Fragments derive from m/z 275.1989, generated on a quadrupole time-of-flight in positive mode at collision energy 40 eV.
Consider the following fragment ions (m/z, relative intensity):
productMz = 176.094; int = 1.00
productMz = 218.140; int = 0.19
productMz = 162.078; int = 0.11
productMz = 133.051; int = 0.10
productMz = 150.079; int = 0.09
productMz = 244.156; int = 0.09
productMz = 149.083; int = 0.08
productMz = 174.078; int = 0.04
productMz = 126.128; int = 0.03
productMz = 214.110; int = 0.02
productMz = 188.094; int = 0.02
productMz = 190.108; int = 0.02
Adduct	[M+H]+
Formula	C14H22N6
Smiles	CC(C)C1CN(C)CCN1c1ncnc2c1cnn2C
